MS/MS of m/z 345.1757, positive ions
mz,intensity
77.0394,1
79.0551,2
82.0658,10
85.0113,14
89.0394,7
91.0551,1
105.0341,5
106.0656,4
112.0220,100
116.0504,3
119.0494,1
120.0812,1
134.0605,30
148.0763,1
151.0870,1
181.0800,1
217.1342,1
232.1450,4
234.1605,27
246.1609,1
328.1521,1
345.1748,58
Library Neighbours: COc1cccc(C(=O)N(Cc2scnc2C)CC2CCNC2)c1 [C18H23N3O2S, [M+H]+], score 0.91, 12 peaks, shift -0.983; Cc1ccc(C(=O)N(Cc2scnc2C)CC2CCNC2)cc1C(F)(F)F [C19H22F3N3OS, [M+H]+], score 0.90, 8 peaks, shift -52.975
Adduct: [M+H]+
Formula: C18H24N4OS
Fragments: 234.1605 C13H20N3O+, 232.1450 C13H18N3O+, 134.0605 C8H8NO+, 112.0220 C5H6NS+, 106.0656 C7H8N+, 105.0341 C7H5O+, 89.0394 C7H5+, 82.0658 C5H8N+
Groups: amide, primary amine, secondary amine, benzene ring, pyrrolidine, thiazole
Smiles: c1(C(=O)N(Cc2scnc2C)CC2CCNC2)ccc(CN)cc1
Instrument: Bruker timsTOF Pro 2
Collision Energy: 20/40/60 eV combined
Ccs: 186.3
